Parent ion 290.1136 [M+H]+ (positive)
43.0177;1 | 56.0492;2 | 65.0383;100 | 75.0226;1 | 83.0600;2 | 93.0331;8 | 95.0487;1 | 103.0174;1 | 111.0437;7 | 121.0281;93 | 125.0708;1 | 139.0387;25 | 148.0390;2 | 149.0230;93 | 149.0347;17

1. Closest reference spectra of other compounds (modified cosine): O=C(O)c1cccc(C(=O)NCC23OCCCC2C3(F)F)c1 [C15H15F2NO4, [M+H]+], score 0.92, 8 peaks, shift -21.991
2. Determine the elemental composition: C14H15N3O4
3. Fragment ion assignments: 149.0347 C7H5N2O2+, 149.0230 C8H5O3+, 121.0281 C7H5O2+
4. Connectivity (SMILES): CCC(NC(=O)c1cccc(C(=O)O)c1)c1noc(C)n1
5. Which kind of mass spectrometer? Orbitrap ID-X
6. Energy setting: NCE 60%
